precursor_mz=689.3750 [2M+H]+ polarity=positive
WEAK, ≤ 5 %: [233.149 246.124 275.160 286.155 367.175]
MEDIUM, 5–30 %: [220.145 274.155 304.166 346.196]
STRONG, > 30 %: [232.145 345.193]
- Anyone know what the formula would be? C18H24N4O3
- Structure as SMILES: CC(=O)N1CC(C(=O)N2CC3CCCC3(c3nnc(C4CC4)o3)C2)C1
- Instrument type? Bruker timsTOF Pro 2
- Collision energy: 20/40/60 eV combined
- CCS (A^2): 253.6
